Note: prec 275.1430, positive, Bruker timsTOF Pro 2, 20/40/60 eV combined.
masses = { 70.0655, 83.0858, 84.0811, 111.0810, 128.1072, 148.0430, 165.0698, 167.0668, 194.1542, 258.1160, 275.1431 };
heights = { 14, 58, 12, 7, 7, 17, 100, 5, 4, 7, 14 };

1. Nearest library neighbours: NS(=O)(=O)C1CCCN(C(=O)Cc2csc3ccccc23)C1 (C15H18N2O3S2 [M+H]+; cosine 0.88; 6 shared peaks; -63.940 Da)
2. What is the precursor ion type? [M+H]+
3. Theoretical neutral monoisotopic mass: 274.1351
4. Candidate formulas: C12H20ClFN4 (-1.2 ppm), C10H16F2N6O (+1.3 ppm), C12H22N2O3S (+2.2 ppm), C17H19FO2 (-4.3 ppm), C13H23O4P (+8.5 ppm); 17 CHNOPSFCl formulas within 10 ppm
5. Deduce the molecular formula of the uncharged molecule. C12H22N2O3S
6. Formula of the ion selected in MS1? C12H23N2O3S+
7. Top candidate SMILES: NS(=O)(=O)CC1CCCN1C(=O)C1CCCCC1
